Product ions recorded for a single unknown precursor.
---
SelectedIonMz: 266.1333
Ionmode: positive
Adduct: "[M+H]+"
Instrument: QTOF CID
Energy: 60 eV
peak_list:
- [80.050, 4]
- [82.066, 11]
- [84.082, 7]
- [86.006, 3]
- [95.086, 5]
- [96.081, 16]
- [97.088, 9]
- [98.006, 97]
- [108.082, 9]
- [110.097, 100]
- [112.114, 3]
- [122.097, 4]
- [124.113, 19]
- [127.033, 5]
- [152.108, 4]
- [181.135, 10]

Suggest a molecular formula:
C13H19N3OS
Structure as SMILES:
O=C(NCc1nccs1)C12CCCN(CCC1)C2
Known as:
N-[(1,3-thiazol-2-yl)methyl]-1-azabicyclo[3.3.1]nonane-5-carboxamide
